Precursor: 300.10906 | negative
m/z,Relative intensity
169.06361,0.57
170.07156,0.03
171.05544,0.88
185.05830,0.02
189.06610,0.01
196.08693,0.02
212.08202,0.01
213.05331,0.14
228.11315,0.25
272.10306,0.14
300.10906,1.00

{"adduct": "[M-H]-", "candidate_formulas": "C11H19ClF3N3O (-1.8 ppm), C14H23NO2S2 (-2.3 ppm), C7H20FN7OS2 (+2.8 ppm), C14H15N5O3 (-3.8 ppm); 16 CHNOPSFCl formulas within 5 ppm", "formula": "C14H15N5O3", "name": "N-(2-METHOXYETHYL)-7-METHYL-4-OXO-4H,5H-[1,2,3]TRIAZOLO[1,5-A]QUINOXALINE-3-CARBOXAMIDE", "smiles": "COCCNC(=O)c1nnn2c1c(=O)[nH]c1cc(C)ccc12", "instrument": "Orbitrap ID-X", "collision_energy": "NCE 20%"}
